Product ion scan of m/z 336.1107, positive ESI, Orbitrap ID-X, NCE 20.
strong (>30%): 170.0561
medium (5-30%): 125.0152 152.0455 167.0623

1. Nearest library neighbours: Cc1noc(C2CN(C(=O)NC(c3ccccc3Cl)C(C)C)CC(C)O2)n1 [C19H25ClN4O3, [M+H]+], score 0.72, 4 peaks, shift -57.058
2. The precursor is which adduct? [M+H]+
3. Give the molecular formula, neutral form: C16H18ClN3O3
4. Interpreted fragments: 170.0561 C6H8N3O3+; 167.0623 C10H12Cl+; 152.0455 C6H6N3O2+; 125.0152 C7H6Cl+
5. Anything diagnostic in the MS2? 125.0152 = chlorobenzyl
6. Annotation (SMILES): CC(C)(Cc1ccccc1Cl)NC(=O)Cn1ccc(C(=O)O)n1
